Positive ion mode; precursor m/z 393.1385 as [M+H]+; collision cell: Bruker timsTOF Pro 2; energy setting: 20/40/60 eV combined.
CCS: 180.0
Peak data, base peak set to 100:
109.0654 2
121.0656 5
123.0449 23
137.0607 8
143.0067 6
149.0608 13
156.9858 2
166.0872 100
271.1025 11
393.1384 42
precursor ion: C20H23ClFN2O3+
fragments: 271.1025 C13H17ClFN2O+
formula: C20H22ClFN2O3
groups: phenol; urea; benzene ring; aryl fluoride; aryl chloride
smiles: CC(C)(CNC(=O)N1CCOc2cc(O)ccc2C1)c1ccc(F)cc1Cl
name: N-[2-(2-chloro-4-fluorophenyl)-2-methylpropyl]-8-hydroxy-2,3,4,5-tetrahydro-1,4-benzoxazepine-4-carboxamide
